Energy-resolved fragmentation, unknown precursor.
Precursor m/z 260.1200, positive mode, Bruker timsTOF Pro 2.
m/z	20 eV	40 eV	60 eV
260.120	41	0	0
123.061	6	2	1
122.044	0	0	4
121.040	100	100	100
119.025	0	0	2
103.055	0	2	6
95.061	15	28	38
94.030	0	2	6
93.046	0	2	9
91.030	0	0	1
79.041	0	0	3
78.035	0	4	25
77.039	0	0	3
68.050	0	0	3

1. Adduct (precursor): [M+H]+
2. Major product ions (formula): 121.040 C6H5N2O+
3. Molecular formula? C14H14FN3O
4. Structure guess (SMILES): CC(NC(=O)Nc1cccnc1)c1cccc(F)c1
